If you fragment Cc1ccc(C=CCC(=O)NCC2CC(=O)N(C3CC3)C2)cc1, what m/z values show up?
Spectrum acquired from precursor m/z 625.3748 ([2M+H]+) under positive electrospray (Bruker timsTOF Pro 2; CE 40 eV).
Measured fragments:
72.081 (0.21) 98.060 (0.02) 105.070 (0.03) 131.086 (0.18) 138.092 (0.41) 155.118 (1.00) 156.102 (0.02) 159.081 (0.14) 188.107 (0.10) 295.181 (0.18) 313.191 (0.86)
CCS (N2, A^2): 250.3
